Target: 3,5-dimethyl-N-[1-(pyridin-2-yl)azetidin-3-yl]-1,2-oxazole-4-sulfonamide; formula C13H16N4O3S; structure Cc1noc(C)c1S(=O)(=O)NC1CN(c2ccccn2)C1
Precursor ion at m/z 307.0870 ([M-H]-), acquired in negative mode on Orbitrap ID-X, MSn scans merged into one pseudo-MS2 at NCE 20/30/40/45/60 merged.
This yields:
strong (>30%): 93.046 [C5H5N2-] 307.087 [C13H15N4O3S-]
medium (5-30%): 63.962 [O2S-] 64.970 [HO2S-] 95.061 [C5H7N2-] 105.997 [C2H4NO2S-] 201.034 [C7H9N2O3S-]
weak (<5%): 40.019 [C2H2N-] 66.035 [C4H4N-] 96.045 [C5H6NO-] 160.007 [C5H6NO3S-] 212.049 [C8H10N3O2S-]
